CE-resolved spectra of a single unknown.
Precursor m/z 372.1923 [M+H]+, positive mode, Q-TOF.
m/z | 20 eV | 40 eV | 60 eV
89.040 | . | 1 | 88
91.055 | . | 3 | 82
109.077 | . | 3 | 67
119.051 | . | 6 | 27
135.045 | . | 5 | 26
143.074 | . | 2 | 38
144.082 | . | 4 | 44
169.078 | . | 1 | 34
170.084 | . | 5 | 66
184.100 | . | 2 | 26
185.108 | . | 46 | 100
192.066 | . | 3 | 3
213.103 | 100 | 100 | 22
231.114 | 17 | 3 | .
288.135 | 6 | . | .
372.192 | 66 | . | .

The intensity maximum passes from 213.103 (C13H13N2O+) at low energy to 185.108 (C12H13N2+) at high energy.
fragments: 213.103 C13H13N2O+, 185.108 C12H13N2+, 184.100 C12H12N2+, 170.084 C11H10N2+, 169.078 C11H9N2+, 119.051 C8H7O+, 109.077 C6H9N2+, 91.055 C7H7+
formula: C20H25N3O4
smiles: Cc1cc(C)n(Cc2cccc(C(=O)N(CC(=O)O)C3CCOCC3)c2)n1
name: 2-(1-{3-[(3,5-dimethyl-1H-pyrazol-1-yl)methyl]phenyl}-N-(oxan-4-yl)formamido)acetic acid
